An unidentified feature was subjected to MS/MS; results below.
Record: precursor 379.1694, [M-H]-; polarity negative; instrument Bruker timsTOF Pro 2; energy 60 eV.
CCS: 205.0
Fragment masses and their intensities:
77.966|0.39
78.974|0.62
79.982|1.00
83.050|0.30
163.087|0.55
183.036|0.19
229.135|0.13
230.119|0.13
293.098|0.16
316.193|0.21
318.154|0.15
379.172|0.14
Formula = C19H28N2O4S
Smiles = Cc1cc(C(=O)N2CCC(OC3CCCC3)CC2)cc(S(N)(=O)=O)c1C
